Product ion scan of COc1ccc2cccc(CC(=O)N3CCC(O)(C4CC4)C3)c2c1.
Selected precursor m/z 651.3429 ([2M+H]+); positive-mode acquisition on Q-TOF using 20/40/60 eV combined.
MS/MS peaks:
+++ [above 30% of base peak]: 326.176 [C20H24NO3+]	308.164 [C20H22NO2+]	110.097 [C7H12N+]. ++ [5-30%]: 171.081 [C12H11O+]. + [below 5%]: 128.109 [C7H14NO+]	81.070 [C6H9+].
